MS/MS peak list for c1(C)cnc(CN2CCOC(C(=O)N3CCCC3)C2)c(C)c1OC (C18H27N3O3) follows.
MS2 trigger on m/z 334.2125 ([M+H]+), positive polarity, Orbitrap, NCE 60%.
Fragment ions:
MINOR [up to 5%]: m/z 91.054 [C7H7+]	70.065 [C4H8N+]	100.076 [C5H10NO+]	190.086 [C11H12NO2+]	84.081 [C5H10N+]	95.049 [C6H7O+]
INTERMEDIATE [5 to 30%]: m/z 193.134 [C11H17N2O+]	93.070	151.099 [C9H13NO+]	235.144 [C13H19N2O2+]	136.076 [C8H10NO+]	126.091 [C7H12NO+]	138.091 [C8H12NO+]
DOMINANT [over 30%]: m/z 120.081 [C8H10N+]	150.091 [C9H12NO+]	168.102 [C9H14NO2+]
